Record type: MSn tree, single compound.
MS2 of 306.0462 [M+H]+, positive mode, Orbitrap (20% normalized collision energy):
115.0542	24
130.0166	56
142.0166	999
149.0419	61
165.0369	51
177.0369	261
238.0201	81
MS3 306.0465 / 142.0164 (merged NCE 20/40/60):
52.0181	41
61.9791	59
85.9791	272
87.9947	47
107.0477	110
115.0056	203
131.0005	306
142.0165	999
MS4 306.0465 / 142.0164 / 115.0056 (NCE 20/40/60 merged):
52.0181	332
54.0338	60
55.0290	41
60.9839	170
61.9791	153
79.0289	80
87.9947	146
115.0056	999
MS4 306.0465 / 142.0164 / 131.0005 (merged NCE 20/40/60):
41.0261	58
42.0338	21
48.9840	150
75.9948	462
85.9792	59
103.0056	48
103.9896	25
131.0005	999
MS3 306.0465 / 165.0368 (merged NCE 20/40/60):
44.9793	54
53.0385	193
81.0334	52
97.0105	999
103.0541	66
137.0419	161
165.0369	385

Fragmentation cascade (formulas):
C14H13ClN3OS+, minus C9H8OS gives C5H5ClN3+, minus CHN gives C4H4ClN2+
C14H13ClN3OS+, minus C5H4ClN3 gives C9H9OS+
Formula: C14H12ClN3OS
Smiles: Clc1cnc(NCC(c2ccsc2)c2ccco2)nc1
